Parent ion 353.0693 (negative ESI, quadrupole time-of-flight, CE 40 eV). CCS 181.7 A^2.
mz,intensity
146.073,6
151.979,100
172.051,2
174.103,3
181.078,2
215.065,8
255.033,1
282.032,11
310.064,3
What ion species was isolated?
[M-H]-
Chemical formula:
C15H13F3N4OS
What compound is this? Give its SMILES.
CCn1c(NC(=O)c2csc(C(F)(F)F)n2)nc2cc(C)ccc21
Compound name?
N-(1-ethyl-5-methyl-1H-1,3-benzodiazol-2-yl)-2-(trifluoromethyl)-1,3-thiazole-4-carboxamide
